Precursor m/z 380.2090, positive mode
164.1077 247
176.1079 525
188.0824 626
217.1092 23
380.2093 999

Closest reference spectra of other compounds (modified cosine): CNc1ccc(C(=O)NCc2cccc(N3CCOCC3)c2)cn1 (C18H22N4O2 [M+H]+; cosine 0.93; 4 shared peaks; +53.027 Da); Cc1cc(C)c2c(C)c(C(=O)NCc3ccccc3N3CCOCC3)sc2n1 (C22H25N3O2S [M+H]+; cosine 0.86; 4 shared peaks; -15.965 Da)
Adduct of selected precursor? [M+H]+
Formulas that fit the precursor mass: C15H31Cl2N7 (-0.2 ppm), C21H25N5O2 (+2.4 ppm), C18H29N5O2S (-6.5 ppm), C12H28F3N5O5 (-6.7 ppm), C13H26FN7O5 (+10.0 ppm); 43 CHNOPSFCl formulas within 10 ppm
Molecular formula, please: C21H25N5O2
Which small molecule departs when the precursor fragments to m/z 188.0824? C11H16N2O
Translate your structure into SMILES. Cc1nc2c(cc1C(=O)NCc1ccccc1N1CCOCC1)c(C)nn2C
Instrument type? Bruker timsTOF Pro 2
Energy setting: 20 eV
CCS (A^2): 196.3
